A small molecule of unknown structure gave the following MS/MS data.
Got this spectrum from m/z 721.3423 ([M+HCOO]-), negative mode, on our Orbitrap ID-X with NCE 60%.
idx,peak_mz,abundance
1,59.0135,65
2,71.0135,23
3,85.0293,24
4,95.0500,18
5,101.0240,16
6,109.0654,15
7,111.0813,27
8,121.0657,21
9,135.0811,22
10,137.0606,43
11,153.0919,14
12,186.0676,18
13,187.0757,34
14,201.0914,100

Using [M+HCOO]-, the arithmetic 721.3423 - 44.9982 gives 676.3441 Da for M.
With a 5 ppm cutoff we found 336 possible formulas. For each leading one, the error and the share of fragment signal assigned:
C29H48F4N10S2 0.0 ppm, 100%
C33H52N6O5S2 +0.1 ppm, 100%
C35H55F3O5S2 -0.3 ppm, 100%
C29H49FN6O11 -0.4 ppm, 100%
C36H52O12 -2.6 ppm, 100%
Fragment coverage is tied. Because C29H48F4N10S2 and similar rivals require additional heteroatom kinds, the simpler C36H52O12 is chosen (-2.6 ppm; RDBE 11).
Annotated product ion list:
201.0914 C13H13O2-, loss of C24H40O12
187.0757 C12H11O2-, loss of C25H42O12
137.0606 C8H9O2-, loss of C29H44O12
111.0813 C7H11O-, loss of C30H42O13
85.0293 C4H5O2-, loss of C33H48O12
71.0135 C3H3O2-, loss of C34H50O12
59.0135 C2H3O2-, loss of C35H50O12; acetate or sugar cross-ring ion
Matched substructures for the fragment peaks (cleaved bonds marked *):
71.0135 *C(=O)C(*)(C)O
Natural-product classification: Terpenoids; Triterpenoids
Organism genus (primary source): Citrullus
The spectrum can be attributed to Cucurbitacine I glucoside, C36H52O12, CC(C)(O)C=CC(=O)C(C)(O)C1C(O)CC2(C)C3CC=C4C(C=C(OC5OC(CO)C(O)C(O)C5O)C(=O)C4(C)C)C3(C)C(=O)CC12C.
